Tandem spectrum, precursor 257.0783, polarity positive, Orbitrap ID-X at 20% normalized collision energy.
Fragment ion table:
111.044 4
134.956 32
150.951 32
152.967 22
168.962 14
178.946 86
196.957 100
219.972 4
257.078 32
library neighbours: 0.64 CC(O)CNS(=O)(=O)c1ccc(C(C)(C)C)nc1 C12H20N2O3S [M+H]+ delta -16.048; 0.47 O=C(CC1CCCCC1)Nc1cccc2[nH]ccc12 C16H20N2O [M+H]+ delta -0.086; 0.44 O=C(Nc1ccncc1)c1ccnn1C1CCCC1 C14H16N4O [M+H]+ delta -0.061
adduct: [M+Na]+
neutral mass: 234.0892
formula: C13H14O4
rdbe: 7
class: Benzopyrans / 1-benzopyrans
name: Antibiotic LL-D253gamma
smiles: COc1cc2c(c3c1C(=O)CC(C)O3)CCO2
